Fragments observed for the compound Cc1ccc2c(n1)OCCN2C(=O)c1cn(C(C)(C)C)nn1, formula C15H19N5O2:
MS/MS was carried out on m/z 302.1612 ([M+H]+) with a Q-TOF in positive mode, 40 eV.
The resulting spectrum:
over 30%:
151.087 [C8H11N2O+]
5 to 30%:
96.020 [C3H2N3O+], 133.077 [C8H9N2+], 135.056 [C7H7N2O+], 149.072 [C8H9N2O+], 163.087 [C9H11N2O+], 246.099 [C11H12N5O2+]
up to 5%:
80.050 [C5H6N+], 92.050 [C6H6N+], 94.066 [C6H8N+], 95.061 [C5H7N2+], 109.053 [C4H5N4+], 123.056 [C6H7N2O+], 123.092 [C7H11N2+], 145.077 [C9H9N2+], 177.066 [C9H9N2O2+], 191.082
CCS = 175.2
